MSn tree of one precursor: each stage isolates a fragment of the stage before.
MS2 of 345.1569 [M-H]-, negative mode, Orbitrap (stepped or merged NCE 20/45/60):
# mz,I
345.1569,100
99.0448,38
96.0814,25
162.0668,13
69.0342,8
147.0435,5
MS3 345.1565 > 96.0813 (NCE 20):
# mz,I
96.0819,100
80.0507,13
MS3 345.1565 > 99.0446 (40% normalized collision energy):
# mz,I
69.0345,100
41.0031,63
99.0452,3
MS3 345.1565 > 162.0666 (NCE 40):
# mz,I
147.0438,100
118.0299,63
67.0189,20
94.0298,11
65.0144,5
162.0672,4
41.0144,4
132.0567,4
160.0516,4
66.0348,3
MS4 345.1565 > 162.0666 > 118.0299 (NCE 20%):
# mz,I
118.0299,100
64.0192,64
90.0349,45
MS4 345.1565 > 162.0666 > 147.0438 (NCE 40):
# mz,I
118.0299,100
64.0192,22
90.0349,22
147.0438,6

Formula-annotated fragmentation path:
C17H21N4O4- -(C11H11N3O4)-> C6H10N-
C17H21N4O4- -(C12H14N4O2)-> C5H7O2-
C17H21N4O4- -(C9H13NO3)-> C8H8N3O- -(CH4N2)-> C7H4NO-
C17H21N4O4- -(C9H13NO3)-> C8H8N3O- -(CH3)-> C7H5N3O-
What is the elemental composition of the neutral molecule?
C17H22N4O4
Propose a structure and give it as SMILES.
Cn1nc(-c2ccco2)cc1NC(=O)N1CCOC2(CCCOC2)C1
